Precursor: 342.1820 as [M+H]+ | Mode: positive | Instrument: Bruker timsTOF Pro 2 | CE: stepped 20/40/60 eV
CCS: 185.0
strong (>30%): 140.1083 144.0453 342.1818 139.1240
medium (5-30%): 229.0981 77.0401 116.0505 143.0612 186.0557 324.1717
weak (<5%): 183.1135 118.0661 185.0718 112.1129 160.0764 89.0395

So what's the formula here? C19H23N3O3. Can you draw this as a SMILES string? Cc1onc(-c2ccccc2)c1C(=O)NCCN1CCCCCC1=O.
